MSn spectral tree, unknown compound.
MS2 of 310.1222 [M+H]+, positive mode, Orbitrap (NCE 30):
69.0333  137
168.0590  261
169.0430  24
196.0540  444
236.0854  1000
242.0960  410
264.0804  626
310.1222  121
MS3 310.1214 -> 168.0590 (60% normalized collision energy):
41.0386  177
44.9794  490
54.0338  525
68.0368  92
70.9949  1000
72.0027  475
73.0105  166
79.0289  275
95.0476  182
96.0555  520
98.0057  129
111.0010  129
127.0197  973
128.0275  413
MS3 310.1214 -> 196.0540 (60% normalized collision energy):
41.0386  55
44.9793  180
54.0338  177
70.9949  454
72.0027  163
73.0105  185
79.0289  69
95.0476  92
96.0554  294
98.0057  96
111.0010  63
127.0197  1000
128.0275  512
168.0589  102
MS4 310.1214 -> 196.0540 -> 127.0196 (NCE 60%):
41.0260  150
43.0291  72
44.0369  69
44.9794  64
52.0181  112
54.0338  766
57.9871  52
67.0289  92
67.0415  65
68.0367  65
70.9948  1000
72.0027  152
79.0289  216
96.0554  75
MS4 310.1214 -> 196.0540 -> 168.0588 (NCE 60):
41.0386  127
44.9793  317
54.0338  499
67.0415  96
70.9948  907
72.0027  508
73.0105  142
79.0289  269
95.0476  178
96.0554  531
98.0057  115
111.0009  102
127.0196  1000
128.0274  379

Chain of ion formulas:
C14H20N3O3S+ -(C7H10O3)-> C7H10N3S+
C14H20N3O3S+ -(C6H10O2)-> C8H10N3OS+ -(C4H5O)-> C4H5N3S+
C14H20N3O3S+ -(C6H10O2)-> C8H10N3OS+ -(CO)-> C7H10N3S+
Question: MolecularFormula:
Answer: C14H19N3O3S
Question: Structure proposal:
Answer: CCOC(=O)C(CC)Sc1ccc(NC(=O)C2CC2)nn1
